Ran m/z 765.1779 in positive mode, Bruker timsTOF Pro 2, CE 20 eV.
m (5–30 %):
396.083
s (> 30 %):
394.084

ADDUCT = [2M+Na]+
FORMULA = C18H17N3O4S
PRECURSOR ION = C36H34N6NaO8S2+
